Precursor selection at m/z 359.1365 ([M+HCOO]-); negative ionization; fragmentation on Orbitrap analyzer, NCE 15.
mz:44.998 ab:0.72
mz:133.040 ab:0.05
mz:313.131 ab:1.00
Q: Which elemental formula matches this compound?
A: C16H18N4O3
Q: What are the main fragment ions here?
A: 313.131 C16H17N4O3-, 133.040 C7H5N2O-
Q: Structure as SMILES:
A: Cc1noc(C)c1CC(=O)NCCn1cc(-c2ccoc2)cn1
